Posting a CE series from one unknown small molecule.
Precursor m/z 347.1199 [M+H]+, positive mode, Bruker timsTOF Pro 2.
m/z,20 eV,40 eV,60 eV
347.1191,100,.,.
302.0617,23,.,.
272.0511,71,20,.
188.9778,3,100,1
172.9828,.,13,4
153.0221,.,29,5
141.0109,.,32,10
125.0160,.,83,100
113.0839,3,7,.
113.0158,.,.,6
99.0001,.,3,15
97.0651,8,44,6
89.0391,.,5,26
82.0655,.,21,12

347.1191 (C15H24ClN2O3S+) is most intense at low collision energy but is overtaken by 125.0160 (C7H6Cl+) at high collision energy.
Formula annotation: C15H23ClN2O3S
Which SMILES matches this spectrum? Cc1ccc(S(=O)(=O)NCC2(N(C)C)CCOCC2)c(Cl)c1
